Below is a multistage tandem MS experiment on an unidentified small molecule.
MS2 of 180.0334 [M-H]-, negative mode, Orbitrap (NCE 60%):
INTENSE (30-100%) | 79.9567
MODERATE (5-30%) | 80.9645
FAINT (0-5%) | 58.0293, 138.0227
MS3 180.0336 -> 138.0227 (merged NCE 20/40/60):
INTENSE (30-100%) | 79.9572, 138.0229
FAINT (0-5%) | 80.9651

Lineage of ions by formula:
C5H10NO4S- -(C2H2O)-> C3H8NO3S-
Which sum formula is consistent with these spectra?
C5H11NO4S
Classification:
Organic acids and derivatives > Organic sulfonic acids and derivatives > Organosulfonic acids and derivatives
SMILES:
CC(=O)NCCCS(=O)(=O)O
Compound:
Acamprosate
